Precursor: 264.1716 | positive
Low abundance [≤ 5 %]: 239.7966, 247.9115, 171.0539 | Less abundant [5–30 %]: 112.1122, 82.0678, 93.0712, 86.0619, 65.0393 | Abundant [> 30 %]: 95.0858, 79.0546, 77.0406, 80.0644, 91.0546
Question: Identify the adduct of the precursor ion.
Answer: [M+H-H2O]+
Question: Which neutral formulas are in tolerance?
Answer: C11H24FN3O4 (-0.7 ppm), C12H28NO4P (-2.5 ppm), C14H23N3O3 (+3.4 ppm), C12H20FN7 (-5.5 ppm), C8H24N7O2P (+7.0 ppm); 12 CHNOPSFCl formulas within 10 ppm
Question: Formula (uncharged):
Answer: C14H23N3O3
Question: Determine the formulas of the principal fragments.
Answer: 112.1122 C7H14N+, 95.0858 C7H11+, 93.0712 C7H9+, 91.0546 C7H7+, 79.0546 C6H7+
Question: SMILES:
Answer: CCc1onc(C)c1NC(=O)NCC1(O)CCCCC1
Question: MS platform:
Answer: Bruker timsTOF Pro 2
Question: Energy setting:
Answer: 60 eV
Question: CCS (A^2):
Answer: 165.3
